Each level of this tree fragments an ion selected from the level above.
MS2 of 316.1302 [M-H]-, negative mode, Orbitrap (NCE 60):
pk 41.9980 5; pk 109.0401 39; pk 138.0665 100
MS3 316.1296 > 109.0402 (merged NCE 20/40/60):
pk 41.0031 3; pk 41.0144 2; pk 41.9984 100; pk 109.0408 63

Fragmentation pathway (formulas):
C16H18N3O4- -(C11H13NO3)-> C5H5N2O-
FORMULA	C16H19N3O4
SMILES	COc1ccc(CC(=O)NCc2nc(=O)cc(C)[nH]2)cc1OC
